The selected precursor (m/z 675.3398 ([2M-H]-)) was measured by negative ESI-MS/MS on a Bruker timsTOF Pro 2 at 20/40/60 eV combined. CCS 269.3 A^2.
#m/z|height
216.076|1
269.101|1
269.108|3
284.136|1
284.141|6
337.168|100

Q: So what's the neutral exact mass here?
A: 338.1743
Q: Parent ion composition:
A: C38H43N8O4-
Q: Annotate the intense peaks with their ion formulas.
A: 337.168 C19H21N4O2-, 284.141 C16H18N3O2-
Q: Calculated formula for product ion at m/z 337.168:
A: C19H21N4O2-
Q: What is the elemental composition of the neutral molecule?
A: C19H22N4O2
Q: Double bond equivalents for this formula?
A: 11
Q: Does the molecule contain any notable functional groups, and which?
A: amide; nitrile; benzene ring; imidazole
Q: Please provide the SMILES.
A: N#CCCN(C(=O)c1ccc2c(c1)[nH]c(=O)n2C1CCCC1)C1CC1
